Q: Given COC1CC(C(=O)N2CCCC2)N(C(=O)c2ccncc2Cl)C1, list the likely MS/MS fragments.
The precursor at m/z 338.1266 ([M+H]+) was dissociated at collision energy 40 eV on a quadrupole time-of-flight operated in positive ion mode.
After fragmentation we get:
**30-100%** 139.990 [C6H3ClNO+]
**5-30%** 111.995 [C5H3ClN+]; 239.058 [C11H12ClN2O2+]
**0-5%** 98.060 [C5H8NO+]; 207.032 [C10H8ClN2O+]
